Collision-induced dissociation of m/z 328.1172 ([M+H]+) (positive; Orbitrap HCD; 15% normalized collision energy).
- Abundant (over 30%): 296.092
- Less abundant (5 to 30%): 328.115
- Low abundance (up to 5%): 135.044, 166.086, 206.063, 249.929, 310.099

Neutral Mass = 327.1107
Formula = C18H17NO5
Fragments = 296.092 C17H14NO4+, 166.086 C9H12NO2+
Neutral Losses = CH4O (methanol) to 296.092
Smiles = COC(=O)c1ccc(C)c(NC(=O)C2COc3ccccc3O2)c1
